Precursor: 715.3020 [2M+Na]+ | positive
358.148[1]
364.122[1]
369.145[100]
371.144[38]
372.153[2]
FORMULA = C18H23ClN4O
INSTRUMENT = Bruker timsTOF Pro 2
COLLISION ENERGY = 20/40/60 eV combined
CCS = 260.6
